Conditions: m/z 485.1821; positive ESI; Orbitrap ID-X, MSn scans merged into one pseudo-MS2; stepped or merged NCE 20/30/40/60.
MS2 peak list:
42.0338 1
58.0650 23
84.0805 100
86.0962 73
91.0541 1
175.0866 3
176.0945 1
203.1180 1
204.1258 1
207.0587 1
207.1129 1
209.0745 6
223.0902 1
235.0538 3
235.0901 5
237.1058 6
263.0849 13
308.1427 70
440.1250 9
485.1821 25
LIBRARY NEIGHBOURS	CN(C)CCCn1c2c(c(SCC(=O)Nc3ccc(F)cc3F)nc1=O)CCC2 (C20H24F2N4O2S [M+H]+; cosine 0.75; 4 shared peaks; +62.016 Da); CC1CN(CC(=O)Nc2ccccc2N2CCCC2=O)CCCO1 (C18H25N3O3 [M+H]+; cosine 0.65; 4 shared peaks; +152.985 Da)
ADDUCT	[M+H]+
CANDIDATE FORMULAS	C22H27F3N4O3S (-1.6 ppm), C29H34Cl2S (-2.1 ppm), C28H31ClFO2P (+2.9 ppm), C26H29ClN2O5 (-3.5 ppm), C14H34FN4O9PS (-4.1 ppm); 169 CHNOPSFCl formulas within 5 ppm
FORMULA	C22H27F3N4O3S
FRAGMENTS	440.1250 C20H21F3N3O3S+; 308.1427 C15H22N3O2S+; 263.0849 C13H15N2O2S+; 237.1058 C12H17N2OS+; 209.0745 C10H13N2OS+; 86.0962 C5H12N+; 84.0805 C5H10N+; 58.0650 C3H8N+
NEUTRAL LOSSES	C2H7N (dimethylamine or ethylamine) to 440.1250
SMILES	CN(C)CCCn1c2c(c(SCC(=O)Nc3ccc(OC(F)(F)F)cc3)nc1=O)CCCC2
